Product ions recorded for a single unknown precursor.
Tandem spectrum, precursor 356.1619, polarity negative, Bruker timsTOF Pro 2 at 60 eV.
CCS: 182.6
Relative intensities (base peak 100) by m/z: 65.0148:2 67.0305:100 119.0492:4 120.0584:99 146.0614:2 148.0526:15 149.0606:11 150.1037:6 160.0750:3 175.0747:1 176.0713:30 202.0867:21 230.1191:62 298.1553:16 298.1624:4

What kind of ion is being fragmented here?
[M-H]-
Chemical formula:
C19H23N3O4
2D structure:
Cc1cc(C(=O)N2CCCC(n3cccn3)C2)cc(C)c1OCC(=O)O
